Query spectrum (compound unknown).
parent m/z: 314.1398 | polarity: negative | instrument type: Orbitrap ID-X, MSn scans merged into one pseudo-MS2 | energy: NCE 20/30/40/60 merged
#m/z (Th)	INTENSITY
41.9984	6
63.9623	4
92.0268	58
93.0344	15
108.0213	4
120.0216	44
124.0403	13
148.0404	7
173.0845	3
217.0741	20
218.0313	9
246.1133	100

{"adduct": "[M-H]-", "formula": "C18H21NO4", "smiles": "O=C(NCC(O)(c1ccco1)C1CC1)c1ccc(OCC)cc1"}
